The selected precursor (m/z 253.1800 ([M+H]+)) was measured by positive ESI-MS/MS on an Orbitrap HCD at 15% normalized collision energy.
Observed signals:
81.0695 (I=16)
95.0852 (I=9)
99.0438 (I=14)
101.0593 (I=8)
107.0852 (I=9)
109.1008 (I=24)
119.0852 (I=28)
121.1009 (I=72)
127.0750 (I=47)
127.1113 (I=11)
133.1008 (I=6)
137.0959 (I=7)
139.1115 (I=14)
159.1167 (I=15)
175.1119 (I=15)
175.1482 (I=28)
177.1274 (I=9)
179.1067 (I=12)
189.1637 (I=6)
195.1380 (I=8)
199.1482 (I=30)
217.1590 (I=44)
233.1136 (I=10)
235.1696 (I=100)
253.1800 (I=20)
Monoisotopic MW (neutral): 252.1725. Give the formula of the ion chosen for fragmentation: C15H25O3+. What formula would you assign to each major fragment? 235.1696 C15H23O2+, 217.1590 C15H21O+, 175.1482 C13H19+, 127.0750 C7H11O2+, 121.1009 C9H13+, 119.0852 C9H11+, 109.1008 C8H13+, 81.0695 C6H9+. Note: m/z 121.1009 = C9H13+. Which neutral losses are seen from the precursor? H2O (water) to 235.1696; H4O2 (two waters) to 217.1590. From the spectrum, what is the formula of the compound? C15H24O3. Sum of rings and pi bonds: 4. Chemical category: Fatty acids and conjugates. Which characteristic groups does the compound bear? carboxylic acid; ketone. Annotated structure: C=C(C=CC(CCC(=O)O)C(C)C)CCC(C)=O.
